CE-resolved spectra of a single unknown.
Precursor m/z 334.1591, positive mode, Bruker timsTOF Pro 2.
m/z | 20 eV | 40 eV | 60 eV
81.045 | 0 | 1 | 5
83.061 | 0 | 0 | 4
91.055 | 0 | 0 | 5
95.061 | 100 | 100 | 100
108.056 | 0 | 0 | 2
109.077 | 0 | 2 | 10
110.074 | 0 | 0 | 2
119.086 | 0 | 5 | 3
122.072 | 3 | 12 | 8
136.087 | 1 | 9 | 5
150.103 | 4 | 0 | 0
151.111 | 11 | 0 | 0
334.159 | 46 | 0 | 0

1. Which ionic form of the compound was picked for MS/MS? [M+H]+
2. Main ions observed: 122.072 C6H8N3+; 95.061 C5H7N2+
3. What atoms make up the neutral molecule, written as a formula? C17H23N3O2S
4. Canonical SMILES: Cc1cc(C)c(S(=O)(=O)N(Cc2nccn2C)C2CC2)c(C)c1
5. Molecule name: N-cyclopropyl-2,4,6-trimethyl-N-[(1-methyl-1H-imidazol-2-yl)methyl]benzene-1-sulfonamide
